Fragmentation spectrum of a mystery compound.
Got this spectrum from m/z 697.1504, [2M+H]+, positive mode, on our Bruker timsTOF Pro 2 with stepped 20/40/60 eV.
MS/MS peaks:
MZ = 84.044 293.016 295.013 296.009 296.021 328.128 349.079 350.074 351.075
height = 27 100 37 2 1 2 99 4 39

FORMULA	C14H18ClFN2O3S
SMILES	CC(C)(C)N1CC(NS(=O)(=O)c2cc(F)ccc2Cl)CC1=O
